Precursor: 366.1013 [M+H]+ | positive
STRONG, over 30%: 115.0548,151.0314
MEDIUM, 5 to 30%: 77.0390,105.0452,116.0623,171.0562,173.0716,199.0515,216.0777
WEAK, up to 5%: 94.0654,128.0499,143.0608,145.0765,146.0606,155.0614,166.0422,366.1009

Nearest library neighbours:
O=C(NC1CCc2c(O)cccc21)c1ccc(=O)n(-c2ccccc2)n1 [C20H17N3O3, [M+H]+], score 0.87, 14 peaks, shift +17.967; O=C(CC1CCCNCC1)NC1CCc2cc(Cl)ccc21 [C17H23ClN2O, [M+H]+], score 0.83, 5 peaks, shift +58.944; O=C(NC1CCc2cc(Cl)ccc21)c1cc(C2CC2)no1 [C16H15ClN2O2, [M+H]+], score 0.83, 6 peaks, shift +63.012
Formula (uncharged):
C20H16ClN3O2
Which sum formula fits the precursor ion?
C20H17ClN3O2+
Going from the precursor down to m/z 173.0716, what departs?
C10H8ClNO
Peaks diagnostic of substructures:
77.0390 = phenyl
Identify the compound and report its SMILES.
C1CC(NC(=O)c2ccc(=O)n(-c3ccccc3)n2)c2cccc(Cl)c21
Name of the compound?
N-(4-chloro-2,3-dihydro-1H-inden-1-yl)-6-oxo-1-phenyl-1,6-dihydropyridazine-3-carboxamide
Instrument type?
Bruker timsTOF Pro 2
CE:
40 eV
Collision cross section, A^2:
191.7
